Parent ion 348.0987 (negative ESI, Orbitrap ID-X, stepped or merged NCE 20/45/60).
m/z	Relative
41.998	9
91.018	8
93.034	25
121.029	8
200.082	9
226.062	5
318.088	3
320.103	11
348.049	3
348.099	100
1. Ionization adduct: [M-H]-
2. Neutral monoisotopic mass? 349.1063
3. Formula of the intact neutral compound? C19H15N3O4
4. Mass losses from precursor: CO (carbon monoxide) to 320.103
5. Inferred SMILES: Cn1nc(-c2ccc(NC(=O)c3ccc4c(c3)OCO4)cc2)ccc1=O
